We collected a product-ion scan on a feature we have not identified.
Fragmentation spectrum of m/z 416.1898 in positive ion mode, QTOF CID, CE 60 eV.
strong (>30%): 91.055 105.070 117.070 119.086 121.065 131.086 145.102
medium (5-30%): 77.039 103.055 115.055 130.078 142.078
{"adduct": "[M+H]+", "neutral_mass": "415.1817", "precursor_ion": "C23H30NO4S+", "fragments": "119.086 C9H11+, 117.070 C9H9+, 105.070 C8H9+", "diagnostic_ions": "91.055 = benzyl/tropylium, 77.039 = phenyl", "formula": "C23H29NO4S", "rdbe": "10", "groups": "amide; benzene ring", "smiles": "CCS(=O)(=O)c1ccc(C(C)NC(=O)C2(c3ccc(C)cc3)CCOCC2)cc1"}
